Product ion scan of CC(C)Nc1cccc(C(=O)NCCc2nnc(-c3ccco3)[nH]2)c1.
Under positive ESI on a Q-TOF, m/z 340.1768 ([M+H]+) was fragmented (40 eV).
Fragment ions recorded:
strong (>30%): 92.0499 134.0971 162.0922
medium (5-30%): 162.0669
weak (<5%): 119.0737
Ion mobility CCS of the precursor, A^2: 187.9
